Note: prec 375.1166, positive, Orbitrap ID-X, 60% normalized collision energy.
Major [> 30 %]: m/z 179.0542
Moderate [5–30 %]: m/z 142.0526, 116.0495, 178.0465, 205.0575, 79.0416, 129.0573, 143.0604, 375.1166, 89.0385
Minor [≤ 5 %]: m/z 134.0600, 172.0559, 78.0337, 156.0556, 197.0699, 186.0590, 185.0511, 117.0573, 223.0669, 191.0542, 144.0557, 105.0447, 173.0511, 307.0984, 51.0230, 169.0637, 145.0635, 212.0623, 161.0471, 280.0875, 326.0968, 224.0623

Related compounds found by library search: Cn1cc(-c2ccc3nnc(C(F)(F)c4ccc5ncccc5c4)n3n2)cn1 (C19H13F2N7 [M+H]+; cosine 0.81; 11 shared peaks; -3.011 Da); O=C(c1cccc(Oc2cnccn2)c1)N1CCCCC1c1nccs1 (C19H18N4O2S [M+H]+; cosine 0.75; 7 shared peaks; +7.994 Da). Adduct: [M+H]+. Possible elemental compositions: C20H12F2N6 (+0.5 ppm), C13H22Cl2F2N4O2 (+1.4 ppm), C14H22F4N2OS2 (-4.4 ppm), C16H21Cl2FN4O (+4.5 ppm); 70 CHNOPSFCl formulas within 5 ppm. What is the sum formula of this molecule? C20H12F2N6. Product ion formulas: 179.0542 C10H7F2N+; 178.0465 C10H6F2N+; 78.0337 C5H4N+. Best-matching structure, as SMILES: FC(F)(c1ccc2ncccc2c1)c1nnc2ccc(-c3ccncc3)nn12.
